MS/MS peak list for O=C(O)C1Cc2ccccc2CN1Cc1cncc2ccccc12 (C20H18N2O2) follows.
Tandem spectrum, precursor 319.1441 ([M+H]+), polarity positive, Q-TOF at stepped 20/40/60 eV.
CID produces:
103.055 (2), 115.055 (28), 116.050 (6), 130.065 (22), 132.082 (8), 140.050 (2), 142.065 (100), 144.081 (41), 162.092 (3), 176.071 (5), 319.145 (41)
